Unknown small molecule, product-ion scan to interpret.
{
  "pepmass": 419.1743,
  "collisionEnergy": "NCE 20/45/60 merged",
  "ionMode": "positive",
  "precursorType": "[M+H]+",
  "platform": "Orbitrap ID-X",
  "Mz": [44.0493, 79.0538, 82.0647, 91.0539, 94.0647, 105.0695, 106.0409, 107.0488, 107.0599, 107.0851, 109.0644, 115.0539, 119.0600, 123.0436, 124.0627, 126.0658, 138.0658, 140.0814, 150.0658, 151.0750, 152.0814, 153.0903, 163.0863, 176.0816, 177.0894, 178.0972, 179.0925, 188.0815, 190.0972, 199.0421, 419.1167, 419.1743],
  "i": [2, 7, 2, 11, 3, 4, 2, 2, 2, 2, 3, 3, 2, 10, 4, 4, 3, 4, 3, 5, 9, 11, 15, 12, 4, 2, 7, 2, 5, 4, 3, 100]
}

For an [M+H]+ ion, the uncharged species has mass 419.1743 - 1.0073 = 418.1670 Da.
formula_candidates=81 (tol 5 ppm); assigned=C20H26N4O4S; error=-1.1 ppm; rdbe=10
Main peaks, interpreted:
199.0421 C9H11O3S+, loss of C11H16N4O
190.0972 C10H12N3O+, loss of C10H15NO3S
176.0816 C9H10N3O+, loss of C11H17NO3S
163.0863 C9H11N2O+, loss of C11H16N2O3S
152.0814 C7H10N3O+, loss of C13H17NO3S
91.0539 C7H7+, loss of C13H20N4O4S
79.0538 C6H7+, loss of C14H20N4O4S
Fragmentation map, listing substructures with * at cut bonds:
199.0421 *S(=O)(=O)c1ccc(OCC)c(C)c1
176.0816 *C1CN(c2nccc(OC)n2)CC1*
152.0814 *CN(C*)c1nccc(OC)n1
91.0539 *c1ccc(*)c(C)c1
Pretty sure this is Cc1cc(S(=O)(=O)N2CC3CN(c4nccc(OC)n4)CC3C2)ccc1OCC - formula checks out as C20H26N4O4S.
